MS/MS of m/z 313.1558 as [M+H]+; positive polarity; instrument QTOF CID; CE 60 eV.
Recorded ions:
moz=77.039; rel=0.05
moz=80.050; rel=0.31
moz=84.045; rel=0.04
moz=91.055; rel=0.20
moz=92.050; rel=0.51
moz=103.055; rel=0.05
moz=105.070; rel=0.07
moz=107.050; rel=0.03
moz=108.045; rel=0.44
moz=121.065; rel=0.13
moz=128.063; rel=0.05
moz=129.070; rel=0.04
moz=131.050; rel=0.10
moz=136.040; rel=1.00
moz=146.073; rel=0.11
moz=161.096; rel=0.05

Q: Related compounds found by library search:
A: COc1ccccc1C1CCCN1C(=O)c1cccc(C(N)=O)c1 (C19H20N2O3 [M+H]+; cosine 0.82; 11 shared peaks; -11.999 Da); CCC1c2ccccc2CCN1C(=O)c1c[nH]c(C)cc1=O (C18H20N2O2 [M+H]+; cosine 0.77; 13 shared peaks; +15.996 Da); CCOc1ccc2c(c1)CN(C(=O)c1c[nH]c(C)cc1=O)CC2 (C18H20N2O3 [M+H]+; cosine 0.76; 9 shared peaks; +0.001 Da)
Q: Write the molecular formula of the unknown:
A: C18H20N2O3
Q: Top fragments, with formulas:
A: 136.040 C7H6NO2+, 108.045 C6H6NO+, 92.050 C6H6N+
Q: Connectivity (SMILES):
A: COc1ccccc1C1CCN(C(=O)c2cncc(C)c2O)C1
